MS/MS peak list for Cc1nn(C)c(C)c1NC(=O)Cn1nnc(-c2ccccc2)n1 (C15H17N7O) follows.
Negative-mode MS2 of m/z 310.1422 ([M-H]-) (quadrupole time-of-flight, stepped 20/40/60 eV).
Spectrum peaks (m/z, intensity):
          m/z    intensidad    asignación
       77.042            35
      102.035           953
      104.051           273
      117.045           634
      118.042            30       C6H4N3-
      145.052          1000       C7H5N4-
      159.069           477       C8H7N4-
Ion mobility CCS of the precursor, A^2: 181.7
